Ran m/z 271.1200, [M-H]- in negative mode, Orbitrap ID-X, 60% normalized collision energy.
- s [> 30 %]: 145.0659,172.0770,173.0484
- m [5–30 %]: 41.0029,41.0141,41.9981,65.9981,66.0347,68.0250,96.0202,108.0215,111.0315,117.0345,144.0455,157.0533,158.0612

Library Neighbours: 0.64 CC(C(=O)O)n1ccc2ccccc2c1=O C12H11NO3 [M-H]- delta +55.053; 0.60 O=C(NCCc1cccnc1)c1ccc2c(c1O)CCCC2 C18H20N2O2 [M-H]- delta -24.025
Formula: C14H16N4O2
Fragments: 173.0484 C10H7NO2-, 172.0770 C11H10NO-, 145.0659 C10H9O-
Diagnostic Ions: 41.9981 = cyanate
Groups: amide; methoxy; benzene ring; pyrrolidine
Smiles: COc1ccc(C2CCN(C(=O)c3cn[nH]n3)C2)cc1
